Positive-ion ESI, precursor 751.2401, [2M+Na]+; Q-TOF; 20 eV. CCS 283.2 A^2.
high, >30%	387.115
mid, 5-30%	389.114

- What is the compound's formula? C18H21FN2O3S
